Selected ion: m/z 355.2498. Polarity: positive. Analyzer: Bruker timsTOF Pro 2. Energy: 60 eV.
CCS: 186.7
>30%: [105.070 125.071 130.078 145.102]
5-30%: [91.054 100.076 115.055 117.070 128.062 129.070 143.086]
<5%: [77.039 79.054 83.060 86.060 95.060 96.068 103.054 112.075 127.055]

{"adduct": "[M+H]+", "neutral_mass": "354.2420", "precursor_ion": "C21H31N4O+", "fragments": "145.102 C11H13+; 143.086 C11H11+; 130.078 C10H10+; 129.070 C10H9+; 125.071 C6H9N2O+; 117.070 C9H9+; 105.070 C8H9+; 100.076 C5H10NO+", "diagnostic_ions": "100.076 = methylene-morpholinium; 91.054 = benzyl/tropylium", "formula": "C21H30N4O", "rdbe": "9", "groups": "secondary amine; tertiary amine; benzene ring; morpholine; pyrazole", "smiles": "Cc1ccc2c(c1)C(NCC1OCCN(C)C1c1ccnn1C)CCC2"}
